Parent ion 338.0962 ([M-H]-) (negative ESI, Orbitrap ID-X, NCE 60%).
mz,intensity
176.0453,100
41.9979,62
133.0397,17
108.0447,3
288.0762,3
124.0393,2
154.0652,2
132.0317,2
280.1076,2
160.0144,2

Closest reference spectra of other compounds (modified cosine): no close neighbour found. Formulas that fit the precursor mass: C8H21ClF2N5O3P (-1.1 ppm), C18H17N3O2S (-2.0 ppm), C20H18ClNO2 (+2.6 ppm); 37 CHNOPSFCl formulas within 5 ppm. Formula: C18H17N3O2S. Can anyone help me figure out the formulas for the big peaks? 133.0397 C7H5N2O-; 41.9979 CNO-. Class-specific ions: 41.9979 = cyanate. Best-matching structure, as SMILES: Cc1ccc(-c2nc(NC(=O)c3ccc(=O)n(C)c3)sc2C)cc1.
